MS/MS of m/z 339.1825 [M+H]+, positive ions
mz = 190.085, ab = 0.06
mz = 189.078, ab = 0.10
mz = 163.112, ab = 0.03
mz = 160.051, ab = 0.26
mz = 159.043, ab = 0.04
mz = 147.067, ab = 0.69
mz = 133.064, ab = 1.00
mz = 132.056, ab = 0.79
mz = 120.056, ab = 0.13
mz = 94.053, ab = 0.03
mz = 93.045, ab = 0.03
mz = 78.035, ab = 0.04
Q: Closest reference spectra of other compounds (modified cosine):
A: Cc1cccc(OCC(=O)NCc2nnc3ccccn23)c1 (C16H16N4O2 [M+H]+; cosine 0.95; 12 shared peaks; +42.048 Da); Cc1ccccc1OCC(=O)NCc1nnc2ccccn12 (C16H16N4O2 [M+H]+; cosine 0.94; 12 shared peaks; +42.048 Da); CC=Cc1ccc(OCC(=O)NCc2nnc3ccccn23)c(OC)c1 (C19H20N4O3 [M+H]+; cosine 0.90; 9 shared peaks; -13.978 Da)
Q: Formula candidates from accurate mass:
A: C16H31FO2S2 (+0.8 ppm), C11H24ClFN8O (+2.0 ppm), C9H23FN10OS (-2.6 ppm), C19H22N4O2 (+2.8 ppm), C14H28FN2O4P (-5.5 ppm); 37 CHNOPSFCl formulas within 10 ppm
Q: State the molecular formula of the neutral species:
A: C19H22N4O2
Q: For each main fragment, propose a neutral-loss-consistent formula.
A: 147.067 C7H7N4+; 133.064 C9H9O+; 132.056 C7H6N3+
Q: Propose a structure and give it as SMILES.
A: Cc1ccc(C(C)C)cc1OCC(=O)NCc1nnc2ccccn12
Q: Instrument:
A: Bruker timsTOF Pro 2
Q: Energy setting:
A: 40 eV
Q: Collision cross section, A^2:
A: 185.3
